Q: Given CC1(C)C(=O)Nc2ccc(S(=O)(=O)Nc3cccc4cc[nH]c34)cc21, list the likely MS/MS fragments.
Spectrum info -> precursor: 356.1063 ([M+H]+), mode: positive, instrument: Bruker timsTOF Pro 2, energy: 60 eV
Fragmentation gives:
high, above 30% of base peak	104.050, 131.061 [C8H7N2+], 132.068 [C8H8N2+]
mid, 5-30%	80.049, 105.069, 115.055 [C9H7+], 117.057 [C8H7N+], 131.073 [C9H9N+], 145.053 [C9H7NO+], 147.026, 148.077 [C9H10NO+], 160.076 [C10H10NO+], 202.058, 259.091
low, below 5%	77.039 [C6H5+], 130.065 [C9H8N+], 176.071, 201.048, 215.064, 229.077
Ion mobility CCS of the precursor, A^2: 187.1
